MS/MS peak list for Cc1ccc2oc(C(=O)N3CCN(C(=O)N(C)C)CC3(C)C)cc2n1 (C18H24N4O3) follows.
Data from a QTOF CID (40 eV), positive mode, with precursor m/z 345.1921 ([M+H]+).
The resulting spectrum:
mz[72.045]=381
mz[98.097]=92
mz[125.015]=155
mz[134.061]=67
mz[160.040]=1000
mz[169.134]=122
mz[203.082]=207
mz[256.144]=113
